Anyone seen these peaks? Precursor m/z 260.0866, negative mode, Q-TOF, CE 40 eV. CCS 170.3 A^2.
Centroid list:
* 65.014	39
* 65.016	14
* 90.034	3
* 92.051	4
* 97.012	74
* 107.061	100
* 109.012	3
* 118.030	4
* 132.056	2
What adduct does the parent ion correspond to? [M-H]-. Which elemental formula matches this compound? C13H15N3OS. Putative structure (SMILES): Cc1ccc(CNC(=O)c2cc(C3CC3)[nH]n2)s1.
